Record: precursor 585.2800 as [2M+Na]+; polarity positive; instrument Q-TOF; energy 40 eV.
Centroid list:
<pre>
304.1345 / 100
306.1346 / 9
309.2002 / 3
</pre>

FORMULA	C15H23NO2S
SMILES	Cc1cc(C)c(S(=O)(=O)N(C)C(C)C2CC2)c(C)c1
